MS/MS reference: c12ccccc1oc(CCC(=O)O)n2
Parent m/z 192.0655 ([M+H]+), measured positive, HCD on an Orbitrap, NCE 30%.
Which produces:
{132.0443, 0.42} = C8H6NO+
{146.0600, 0.54} = C9H8NO+
{174.0551, 1.00} = C10H8NO2+
